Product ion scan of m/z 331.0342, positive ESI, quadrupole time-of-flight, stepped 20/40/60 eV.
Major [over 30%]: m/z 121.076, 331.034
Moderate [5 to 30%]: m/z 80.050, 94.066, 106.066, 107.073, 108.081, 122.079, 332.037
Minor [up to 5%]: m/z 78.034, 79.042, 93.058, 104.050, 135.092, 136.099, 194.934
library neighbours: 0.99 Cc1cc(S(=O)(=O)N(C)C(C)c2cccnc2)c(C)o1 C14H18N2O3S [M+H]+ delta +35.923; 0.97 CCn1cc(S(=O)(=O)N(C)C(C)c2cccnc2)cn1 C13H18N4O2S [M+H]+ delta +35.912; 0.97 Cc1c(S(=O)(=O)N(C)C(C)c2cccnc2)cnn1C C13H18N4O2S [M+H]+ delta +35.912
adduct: [M+H]+
formula: C13H15ClN2O2S2
precursor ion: C13H16ClN2O2S2+
smiles: Cc1cc(S(=O)(=O)N(C)C(C)c2cccnc2)sc1Cl
name: 5-chloro-N,4-dimethyl-N-[1-(pyridin-3-yl)ethyl]thiophene-2-sulfonamide
